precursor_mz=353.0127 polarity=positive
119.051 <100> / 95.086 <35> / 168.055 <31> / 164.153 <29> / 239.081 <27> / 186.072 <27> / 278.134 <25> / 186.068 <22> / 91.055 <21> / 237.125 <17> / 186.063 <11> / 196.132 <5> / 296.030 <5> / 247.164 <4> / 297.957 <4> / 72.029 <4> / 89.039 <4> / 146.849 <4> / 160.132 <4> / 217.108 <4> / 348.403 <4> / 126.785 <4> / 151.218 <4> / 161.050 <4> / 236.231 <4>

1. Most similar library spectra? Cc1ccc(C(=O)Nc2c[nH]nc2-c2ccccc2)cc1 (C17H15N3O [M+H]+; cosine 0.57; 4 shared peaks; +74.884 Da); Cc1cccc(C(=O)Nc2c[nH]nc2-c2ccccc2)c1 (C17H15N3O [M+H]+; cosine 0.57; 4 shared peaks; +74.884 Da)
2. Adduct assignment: [M+H]+
3. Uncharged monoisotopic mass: 352.0051
4. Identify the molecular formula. C12H14Cl2N2O4S
5. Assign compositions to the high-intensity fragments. 239.081 C11H15N2O2S+
6. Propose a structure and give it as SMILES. CC1OCCN(S(=O)(=O)c2ccc(Cl)c(Cl)c2)C1C(N)=O
7. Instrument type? Bruker timsTOF Pro 2
8. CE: 40 eV
9. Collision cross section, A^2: 193.3
